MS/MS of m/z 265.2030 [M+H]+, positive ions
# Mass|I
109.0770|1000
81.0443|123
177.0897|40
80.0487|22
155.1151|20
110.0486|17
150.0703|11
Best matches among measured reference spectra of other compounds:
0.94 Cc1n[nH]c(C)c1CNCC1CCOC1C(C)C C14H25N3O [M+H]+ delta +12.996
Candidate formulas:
C11H25FN4O2 (-1.6 ppm), C14H24N4O (+2.7 ppm), C12H29N2O2P (-3.6 ppm), C13H29ClN2O (-4.2 ppm); 6 CHNOPSFCl formulas within 10 ppm
Best-fit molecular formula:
C14H24N4O
Major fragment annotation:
177.0897 C9H11N3O+, 109.0770 C6H9N2+, 81.0443 C4H5N2+
Please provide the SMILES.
CCn1cc(CN2CCN(C(C)=O)CC2(C)C)cn1
MS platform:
Bruker timsTOF Pro 2
Collision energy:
20/40/60 eV combined
CCS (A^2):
164.8
